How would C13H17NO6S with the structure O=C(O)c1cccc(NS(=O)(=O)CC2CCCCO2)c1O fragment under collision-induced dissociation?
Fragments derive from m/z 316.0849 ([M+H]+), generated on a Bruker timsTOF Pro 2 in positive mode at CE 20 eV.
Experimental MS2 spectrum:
81.071   0.30 "C6H9+" / 97.065   0.06 "C6H9O+" / 99.082   0.06 "C6H11O+" / 135.032   0.97 "C7H5NO2+" / 136.040   0.43 "C7H6NO2+" / 153.043   1.00 "C7H7NO3+" / 161.027   0.26 "C6H9O3S+" / 163.043   0.29 "C6H11O3S+" / 216.103   0.08 / 234.113   0.41 / 252.122   0.02 / 298.075   0.75 "C13H16NO5S+"
CCS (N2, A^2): 191.3
